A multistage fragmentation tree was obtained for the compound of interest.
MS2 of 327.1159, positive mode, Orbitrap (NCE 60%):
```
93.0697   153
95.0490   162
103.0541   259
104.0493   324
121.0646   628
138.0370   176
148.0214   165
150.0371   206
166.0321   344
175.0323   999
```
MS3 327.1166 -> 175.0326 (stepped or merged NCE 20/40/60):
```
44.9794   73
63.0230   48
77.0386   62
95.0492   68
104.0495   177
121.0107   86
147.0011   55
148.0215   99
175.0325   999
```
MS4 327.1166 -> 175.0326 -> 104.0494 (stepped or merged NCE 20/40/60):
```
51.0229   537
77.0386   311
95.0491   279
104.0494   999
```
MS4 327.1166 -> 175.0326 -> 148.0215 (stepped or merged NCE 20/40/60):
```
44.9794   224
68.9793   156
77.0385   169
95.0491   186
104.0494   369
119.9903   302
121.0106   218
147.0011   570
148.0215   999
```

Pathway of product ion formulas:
C18H19N2O2S+ -(C9H12O2)-> C9H7N2S+ -(CHN)-> C8H6NS+
{"adduct": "[M+H]+", "formula": "C18H18N2O2S", "smiles": "COCCc1ccc(Oc2ncnc3sc4c(c23)CCC4)cc1"}
